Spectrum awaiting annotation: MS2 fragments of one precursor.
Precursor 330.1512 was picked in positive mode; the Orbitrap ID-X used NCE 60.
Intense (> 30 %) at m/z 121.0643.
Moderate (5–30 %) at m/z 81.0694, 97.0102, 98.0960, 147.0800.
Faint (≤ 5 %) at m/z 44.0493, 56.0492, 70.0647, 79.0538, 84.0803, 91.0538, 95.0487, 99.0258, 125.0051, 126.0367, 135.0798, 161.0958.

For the [M+H]+ case the neutral comes to 330.1512 - 1.0073 = 329.1439 Da.
Of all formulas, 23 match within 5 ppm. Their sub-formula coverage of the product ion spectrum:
C16H21F2NO4 +0.2 ppm, 81%
C12H20FN7OS +1.6 ppm, 100%
C11H19N7O5 -2.6 ppm, 81%
C19H23NO2S -3.1 ppm, 100%
Tie-break: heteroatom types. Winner C19H23NO2S (-3.1 ppm, RDBE 9); runner-up C12H20FN7OS needs more element kinds.
Observed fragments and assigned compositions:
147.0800 C10H11O+, loss of C9H13NOS
125.0051 C6H5OS+, loss of C13H19NO
121.0643 C8H9O+, loss of C11H15NOS
98.0960 C6H12N+, loss of C13H12O2S
97.0102 C5H5S+, loss of C14H19NO2
91.0538 C7H7+, loss of C12H17NO2S; benzyl/tropylium
81.0694 C6H9+, loss of C13H15NO2S
Substructure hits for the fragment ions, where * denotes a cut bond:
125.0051 *C(=O)Cc1ccsc1
121.0643 *C(*)c1ccc(OC)cc1
98.0960 *C1CCCCN(*)C1
97.0102 *Cc1ccsc1
This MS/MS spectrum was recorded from COc1ccc(C2CCCCN(C(=O)Cc3ccsc3)C2)cc1, which has the formula C19H23NO2S.
